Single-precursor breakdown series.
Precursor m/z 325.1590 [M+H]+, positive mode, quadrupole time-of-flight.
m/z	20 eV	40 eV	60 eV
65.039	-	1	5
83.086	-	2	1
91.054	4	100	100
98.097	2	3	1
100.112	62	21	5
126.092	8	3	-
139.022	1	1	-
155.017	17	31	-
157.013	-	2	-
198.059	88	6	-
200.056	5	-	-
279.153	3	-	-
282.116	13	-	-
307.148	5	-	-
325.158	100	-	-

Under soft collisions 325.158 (C16H25N2O3S+) leads; under hard collisions 91.054 (C7H7+) leads.
Formula	C16H24N2O3S
Smiles	C(=O)(C(C)NS(=O)(=O)c1cccc(C)c1)N1CCCCC1C
